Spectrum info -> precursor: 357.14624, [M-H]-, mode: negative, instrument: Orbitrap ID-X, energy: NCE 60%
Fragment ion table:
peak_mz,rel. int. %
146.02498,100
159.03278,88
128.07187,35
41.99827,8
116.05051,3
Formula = C19H22N2O5
Smiles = CC(C)C(C(=O)N1CCC(C)(C(=O)O)C1)N1C(=O)c2ccccc2C1=O
